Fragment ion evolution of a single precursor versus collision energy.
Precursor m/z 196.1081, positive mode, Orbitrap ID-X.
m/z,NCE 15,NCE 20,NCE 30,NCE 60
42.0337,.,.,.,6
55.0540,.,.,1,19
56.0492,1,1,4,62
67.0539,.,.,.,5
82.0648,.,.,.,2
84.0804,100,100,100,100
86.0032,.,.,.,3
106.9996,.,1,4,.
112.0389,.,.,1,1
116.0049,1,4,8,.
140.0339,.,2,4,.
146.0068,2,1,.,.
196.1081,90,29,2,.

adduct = [M+H]+
formula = C9H13N3O2
smiles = O=C(O)c1ccn(C2CCCNC2)n1
